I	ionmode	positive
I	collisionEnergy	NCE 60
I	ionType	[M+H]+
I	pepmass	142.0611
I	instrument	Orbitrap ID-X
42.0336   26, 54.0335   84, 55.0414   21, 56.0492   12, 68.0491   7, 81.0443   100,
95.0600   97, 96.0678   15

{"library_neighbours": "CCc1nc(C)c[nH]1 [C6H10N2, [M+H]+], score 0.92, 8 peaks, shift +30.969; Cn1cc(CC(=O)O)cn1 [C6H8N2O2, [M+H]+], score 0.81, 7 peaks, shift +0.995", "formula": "C5H7N3O2", "fragments": "96.0678 C5H8N2+, 95.0600 C5H7N2+, 81.0443 C4H5N2+", "class": "Imidazoles", "groups": "nitro; imidazole", "smiles": "Cc1ncc([N+](=O)[O-])n1C", "name": "dimetridazole"}
